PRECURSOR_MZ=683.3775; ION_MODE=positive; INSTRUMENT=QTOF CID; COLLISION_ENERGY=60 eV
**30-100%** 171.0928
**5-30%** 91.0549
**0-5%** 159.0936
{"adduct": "[2M+H]+", "formula": "C18H23N5O2", "precursor_ion": "C36H47N10O4+", "diagnostic_ions": "91.0549 = benzyl/tropylium", "smiles": "CC1C(=O)NCCCN1C(=O)NCc1ccc(Cn2ccnc2)cc1", "name": "N-({4-[(1H-imidazol-1-yl)methyl]phenyl}methyl)-2-methyl-3-oxo-1,4-diazepane-1-carboxamide"}
